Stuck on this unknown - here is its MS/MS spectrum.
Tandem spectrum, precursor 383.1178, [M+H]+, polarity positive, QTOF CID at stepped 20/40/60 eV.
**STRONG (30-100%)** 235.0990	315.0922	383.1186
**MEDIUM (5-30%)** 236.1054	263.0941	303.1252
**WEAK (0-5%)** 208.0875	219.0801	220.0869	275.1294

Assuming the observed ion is [M+H]+, M is 383.1178 - 1.0073 = 382.1105 Da.
152 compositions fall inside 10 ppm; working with C19H18N4O3S (+1.5 ppm; RDBE 13).
Assign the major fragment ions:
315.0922 C15H15N4O2S+, loss of C4H4O
303.1252 C18H15N4O+, loss of CH4O2S
275.1294 C17H15N4+, loss of C2H4O3S
263.0941 C15H11N4O+, loss of C4H8O2S
235.0990 C14H11N4+, loss of C5H8O3S
Proposed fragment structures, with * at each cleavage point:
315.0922 *Nc1cccc(Nc2ncnc3ccc(S(C)(=O)=O)cc23)c1
303.1252 *c1ccc2ncnc(Nc3cccc(NC(=O)C4CC4)c3)c2c1
263.0941 *C(=O)Nc1cccc(Nc2ncnc3ccc(*)cc23)c1
235.0990 *Nc1cccc(Nc2ncnc3ccc(*)cc23)c1
Conclusion: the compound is c1c(NC(=O)C2CC2)cccc1Nc1ncnc2ccc(S(C)(=O)=O)cc12, formula C19H18N4O3S.
